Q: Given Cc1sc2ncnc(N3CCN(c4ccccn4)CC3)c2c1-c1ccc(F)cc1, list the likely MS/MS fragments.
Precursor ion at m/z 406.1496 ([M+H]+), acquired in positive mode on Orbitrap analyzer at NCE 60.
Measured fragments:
idx       Ion m/z   rel_int
1         44.049    11
2         96.044    5
3         121.075   19
4         132.068   2
5         147.091   22
6         216.028   3
7         243.038   5
8         286.081   100
